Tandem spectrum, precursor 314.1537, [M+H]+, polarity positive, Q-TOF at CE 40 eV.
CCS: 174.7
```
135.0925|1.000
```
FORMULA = C14H23N3O3S
FRAGMENTS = 135.0925 C8H11N2+
SMILES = c12nc(CNS(=O)(=O)CCC3CCCO3)cn1CCCC2
